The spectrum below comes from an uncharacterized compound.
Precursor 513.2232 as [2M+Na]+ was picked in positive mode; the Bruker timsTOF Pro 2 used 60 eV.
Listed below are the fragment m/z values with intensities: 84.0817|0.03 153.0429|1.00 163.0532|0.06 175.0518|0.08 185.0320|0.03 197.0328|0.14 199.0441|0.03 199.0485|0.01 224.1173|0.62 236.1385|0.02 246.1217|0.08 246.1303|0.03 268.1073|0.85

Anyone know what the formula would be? C13H15N3O2. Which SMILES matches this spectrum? O=C(O)c1cccn2cc(CN3CCCC3)nc12.
